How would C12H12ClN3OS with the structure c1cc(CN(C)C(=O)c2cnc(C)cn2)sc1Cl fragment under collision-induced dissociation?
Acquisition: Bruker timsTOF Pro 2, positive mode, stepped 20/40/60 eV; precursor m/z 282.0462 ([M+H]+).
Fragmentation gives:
{282.047/18.6, 241.022/7.0, 225.025/4.9, 211.994/6.0, 159.999/42.4, 157.983/3.8, 130.972/19.5, 123.055/8.4, 95.061/100.0, 94.053/4.9, 68.050/3.8}
Collision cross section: 164.0
